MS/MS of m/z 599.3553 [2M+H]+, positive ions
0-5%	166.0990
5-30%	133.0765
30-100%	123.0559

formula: C16H21N5O
fragments: 166.0990 C8H12N3O+; 133.0765 C8H9N2+; 123.0559 C6H7N2O+
smiles: c1c(C(=O)N2CCN(Cc3ccncc3)CC2)c(C)nn1C
instrument: Bruker timsTOF Pro 2
collision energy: 60 eV
ccs: 274.1
